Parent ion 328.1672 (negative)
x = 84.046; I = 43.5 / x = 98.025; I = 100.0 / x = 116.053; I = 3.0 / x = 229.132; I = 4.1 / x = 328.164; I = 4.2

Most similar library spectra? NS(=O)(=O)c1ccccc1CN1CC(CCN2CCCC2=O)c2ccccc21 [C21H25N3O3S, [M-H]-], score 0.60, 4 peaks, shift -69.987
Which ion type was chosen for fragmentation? [M-H]-
Which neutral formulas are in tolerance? C18H23N3O3 (+1.6 ppm), C15H24FN3O4 (-1.8 ppm), C15H27ClF3NO (+3.5 ppm), C13H21F2N7O (-9.4 ppm), C14H19N9O (+9.8 ppm); 35 CHNOPSFCl formulas within 10 ppm
What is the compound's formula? C18H23N3O3
Please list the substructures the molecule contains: amide, lactam, benzene ring
Inferred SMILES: c1cccc2c1C(CCN1CCCC1=O)CN2C(=O)CC(=O)NC
Name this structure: N-methyl-3-oxo-3-{3-[2-(2-oxopyrrolidin-1-yl)ethyl]-2,3-dihydro-1H-indol-1-yl}propanamide
Instrument: Bruker timsTOF Pro 2
Collision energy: 20/40/60 eV combined
CCS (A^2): 179.9
